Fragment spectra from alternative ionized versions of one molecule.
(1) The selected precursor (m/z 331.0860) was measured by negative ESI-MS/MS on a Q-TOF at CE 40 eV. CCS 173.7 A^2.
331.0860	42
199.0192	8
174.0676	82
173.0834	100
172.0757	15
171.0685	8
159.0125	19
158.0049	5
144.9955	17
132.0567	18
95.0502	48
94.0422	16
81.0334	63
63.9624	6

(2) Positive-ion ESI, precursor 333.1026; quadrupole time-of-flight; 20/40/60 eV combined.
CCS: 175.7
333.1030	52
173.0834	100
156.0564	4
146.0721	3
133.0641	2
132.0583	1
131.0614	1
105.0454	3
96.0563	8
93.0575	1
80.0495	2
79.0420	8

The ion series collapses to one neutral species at 332.0933 from 331.0860 as [M-H]-; 332.0953 from 333.1026 as [M+H]+.
Question: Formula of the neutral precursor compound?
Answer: C15H16N4O3S
Question: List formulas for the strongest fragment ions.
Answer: from the [M+H]+ precursor, 173.0834 C9H9N4+, 156.0564 C9H6N3+, 96.0563 C4H6N3+, 79.0420 C5H5N+
Question: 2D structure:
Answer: Cc1cc(S(=O)(=O)Nc2ccnn2Cc2cccnc2)c(C)o1
